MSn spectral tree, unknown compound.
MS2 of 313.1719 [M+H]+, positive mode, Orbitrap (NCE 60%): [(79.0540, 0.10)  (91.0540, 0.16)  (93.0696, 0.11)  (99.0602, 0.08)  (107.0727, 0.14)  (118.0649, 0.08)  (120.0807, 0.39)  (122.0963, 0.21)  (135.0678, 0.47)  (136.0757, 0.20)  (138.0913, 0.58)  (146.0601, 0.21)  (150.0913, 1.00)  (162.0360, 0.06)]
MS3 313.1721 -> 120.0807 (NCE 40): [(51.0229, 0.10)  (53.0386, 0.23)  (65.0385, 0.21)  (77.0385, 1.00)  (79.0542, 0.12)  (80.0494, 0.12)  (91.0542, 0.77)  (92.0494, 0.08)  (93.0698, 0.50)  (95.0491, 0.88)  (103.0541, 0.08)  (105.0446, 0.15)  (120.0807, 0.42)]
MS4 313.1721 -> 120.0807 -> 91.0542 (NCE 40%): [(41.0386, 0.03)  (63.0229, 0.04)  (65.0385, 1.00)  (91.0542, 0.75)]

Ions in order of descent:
C16H23F2N2O2+ -(C8H13F2NO2)-> C8H10N+ -(CH3N)-> C7H7+
Q: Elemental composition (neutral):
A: C16H22F2N2O2
Q: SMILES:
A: COc1nc(C)cc(C)c1CNC(=O)C1CCC(F)(F)CC1
